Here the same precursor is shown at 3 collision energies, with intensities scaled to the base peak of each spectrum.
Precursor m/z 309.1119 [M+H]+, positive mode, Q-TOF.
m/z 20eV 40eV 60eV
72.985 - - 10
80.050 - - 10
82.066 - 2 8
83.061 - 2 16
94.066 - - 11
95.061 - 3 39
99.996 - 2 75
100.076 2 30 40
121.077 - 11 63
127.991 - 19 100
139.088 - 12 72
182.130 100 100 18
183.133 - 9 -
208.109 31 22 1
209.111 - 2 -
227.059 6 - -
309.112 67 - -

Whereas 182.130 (C9H16N3O+) is the most intense fragment under gentle conditions, 127.991 (C5H3ClNO+) prevails under harsh ones.
Which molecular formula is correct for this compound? C14H17ClN4O2. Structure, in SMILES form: Cc1cnn(CC2CN(C(=O)c3cc(Cl)c[nH]3)CCO2)c1.
